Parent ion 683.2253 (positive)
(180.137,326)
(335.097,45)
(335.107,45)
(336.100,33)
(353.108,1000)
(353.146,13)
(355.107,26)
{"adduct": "[2M+Na]+", "formula": "C13H22N4O2S2", "precursor_ion": "C26H44N8NaO4S4+", "fragments": "353.108 C13H22N4NaO2S2+, 335.097 C13H20N4NaOS2+, 180.137 C9H19NNaO+", "rdbe": "5", "smiles": "CSc1nsc(NC(=O)N(C)CC2(O)CCCCCC2)n1", "name": "1-[(1-hydroxycycloheptyl)methyl]-1-methyl-3-[3-(methylsulfanyl)-1,2,4-thiadiazol-5-yl]urea", "instrument": "Bruker timsTOF Pro 2", "collision_energy": "40 eV", "ccs": "264.9"}
